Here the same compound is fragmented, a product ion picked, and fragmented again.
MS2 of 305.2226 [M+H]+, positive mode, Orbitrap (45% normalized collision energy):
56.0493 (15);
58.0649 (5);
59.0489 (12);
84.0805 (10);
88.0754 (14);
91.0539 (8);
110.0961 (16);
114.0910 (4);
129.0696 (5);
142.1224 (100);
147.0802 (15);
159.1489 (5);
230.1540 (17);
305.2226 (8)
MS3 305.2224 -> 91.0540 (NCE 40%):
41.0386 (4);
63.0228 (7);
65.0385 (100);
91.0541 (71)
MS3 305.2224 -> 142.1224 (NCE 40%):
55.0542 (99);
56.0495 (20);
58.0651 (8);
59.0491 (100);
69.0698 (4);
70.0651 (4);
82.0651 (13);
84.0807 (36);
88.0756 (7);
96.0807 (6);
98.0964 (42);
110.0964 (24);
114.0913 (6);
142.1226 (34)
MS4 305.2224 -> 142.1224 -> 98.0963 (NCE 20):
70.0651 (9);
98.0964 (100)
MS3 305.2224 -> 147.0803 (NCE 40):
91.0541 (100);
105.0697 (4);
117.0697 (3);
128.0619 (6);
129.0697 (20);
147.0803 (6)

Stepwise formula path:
C18H29N2O2+ -(C11H22N2O2)-> C7H7+
C18H29N2O2+ -(C10H13NO)-> C8H16NO+ -(C2H4O)-> C6H12N+
C18H29N2O2+ -(C8H18N2O)-> C10H11O+
- What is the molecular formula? C18H28N2O2
- Best-matching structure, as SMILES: COCCN1CCC(NC(=O)CCCc2ccccc2)CC1
